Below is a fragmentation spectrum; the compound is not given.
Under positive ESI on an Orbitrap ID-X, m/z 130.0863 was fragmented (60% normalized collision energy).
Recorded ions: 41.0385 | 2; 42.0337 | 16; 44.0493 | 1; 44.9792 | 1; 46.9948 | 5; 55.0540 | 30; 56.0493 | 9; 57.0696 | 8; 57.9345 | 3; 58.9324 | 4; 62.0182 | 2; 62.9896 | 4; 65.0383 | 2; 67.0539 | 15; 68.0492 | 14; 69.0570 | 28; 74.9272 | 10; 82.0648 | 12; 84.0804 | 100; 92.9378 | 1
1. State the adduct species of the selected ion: [M+H]+
2. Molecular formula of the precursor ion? C6H12NO2+
3. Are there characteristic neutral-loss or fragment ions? 57.0696 = butyl cation
4. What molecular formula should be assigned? C6H11NO2
5. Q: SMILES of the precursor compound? CC1CCNC1C(=O)O
